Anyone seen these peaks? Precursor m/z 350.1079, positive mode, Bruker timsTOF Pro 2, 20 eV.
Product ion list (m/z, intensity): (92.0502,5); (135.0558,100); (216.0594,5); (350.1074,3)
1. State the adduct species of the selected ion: [M+H]+
2. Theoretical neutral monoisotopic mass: 349.0993
3. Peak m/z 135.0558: C7H7N2O+
4. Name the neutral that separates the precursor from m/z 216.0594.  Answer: C7H6N2O
5. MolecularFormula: C17H17ClFN3O2
6. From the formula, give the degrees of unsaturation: 10
7. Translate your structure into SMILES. O=C(NCc1ccccn1)N1CCOC(c2ccc(F)c(Cl)c2)C1
